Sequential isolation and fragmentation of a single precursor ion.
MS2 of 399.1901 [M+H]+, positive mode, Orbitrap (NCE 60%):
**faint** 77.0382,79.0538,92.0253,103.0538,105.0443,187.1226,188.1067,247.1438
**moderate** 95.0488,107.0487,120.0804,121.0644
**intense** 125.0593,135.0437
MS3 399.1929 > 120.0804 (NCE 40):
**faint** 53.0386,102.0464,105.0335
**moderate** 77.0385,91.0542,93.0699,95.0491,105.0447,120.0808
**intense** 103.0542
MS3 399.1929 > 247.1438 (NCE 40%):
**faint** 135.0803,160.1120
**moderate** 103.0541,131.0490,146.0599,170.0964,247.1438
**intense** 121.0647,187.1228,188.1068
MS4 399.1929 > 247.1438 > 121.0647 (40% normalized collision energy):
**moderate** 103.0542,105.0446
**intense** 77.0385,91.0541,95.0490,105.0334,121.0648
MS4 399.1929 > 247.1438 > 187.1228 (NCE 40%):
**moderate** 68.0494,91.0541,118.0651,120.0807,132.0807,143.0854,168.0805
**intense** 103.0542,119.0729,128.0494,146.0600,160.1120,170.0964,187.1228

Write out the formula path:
C22H27N2O5+ -(C14H17NO5)-> C8H10N+
C22H27N2O5+ -(C8H8O3)-> C14H19N2O2+ -(C6H10N2O)-> C8H9O+
C22H27N2O5+ -(C8H8O3)-> C14H19N2O2+ -(C2H4O2)-> C12H15N2+
{"formula": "C22H26N2O5", "smiles": "O=C(CCCNC(=O)c1cccc(OC)c1)NC(Cc1ccccc1)C(=O)OC"}
